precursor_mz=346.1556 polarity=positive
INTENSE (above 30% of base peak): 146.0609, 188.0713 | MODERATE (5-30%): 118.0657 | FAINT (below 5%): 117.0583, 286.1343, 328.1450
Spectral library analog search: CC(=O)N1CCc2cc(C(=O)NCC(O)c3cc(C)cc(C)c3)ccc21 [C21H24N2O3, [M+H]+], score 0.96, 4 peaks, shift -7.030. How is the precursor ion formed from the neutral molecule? [M+H]+. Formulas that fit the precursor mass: C10H24FN5O5S (+0.3 ppm), C21H19N3O2 (+1.7 ppm), C18H23ClF3N (+3.5 ppm), C17H25ClFNO3 (-6.9 ppm); 59 CHNOPSFCl formulas within 10 ppm. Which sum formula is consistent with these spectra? C21H19N3O2. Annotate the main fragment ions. 188.0713 C11H10NO2+; 146.0609 C9H8NO+; 118.0657 C8H8N+. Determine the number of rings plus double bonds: 14. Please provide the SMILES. CC(=O)N1CCc2cc(C(=O)Nc3cccc4ccc(C)nc34)ccc21. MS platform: Bruker timsTOF Pro 2. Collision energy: 40 eV. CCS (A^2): 186.9.
